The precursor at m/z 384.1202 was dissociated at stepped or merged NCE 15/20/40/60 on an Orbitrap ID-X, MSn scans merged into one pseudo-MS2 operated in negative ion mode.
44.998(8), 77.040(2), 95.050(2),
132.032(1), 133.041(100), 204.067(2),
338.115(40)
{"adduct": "[M+HCOO]-", "formula": "C18H17N3O4", "fragments": "338.115 C18H16N3O4-, 133.041 C7H5N2O-, 44.998 CHO2-", "smiles": "COC(=O)c1ccc(C(=O)NCCn2cc(-c3ccco3)cn2)cc1"}
